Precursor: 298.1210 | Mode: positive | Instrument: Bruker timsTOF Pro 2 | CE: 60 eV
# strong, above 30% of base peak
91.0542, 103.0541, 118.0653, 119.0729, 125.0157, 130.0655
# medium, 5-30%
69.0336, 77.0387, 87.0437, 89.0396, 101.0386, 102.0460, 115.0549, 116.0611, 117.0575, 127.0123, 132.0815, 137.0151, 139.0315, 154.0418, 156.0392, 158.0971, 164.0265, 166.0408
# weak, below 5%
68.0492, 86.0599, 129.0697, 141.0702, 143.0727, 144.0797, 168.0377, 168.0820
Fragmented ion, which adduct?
[M+H]+
Elemental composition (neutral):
C15H20ClNO3
Deduced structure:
CC1COC(c2ccccc2Cl)CN1CCCC(=O)O
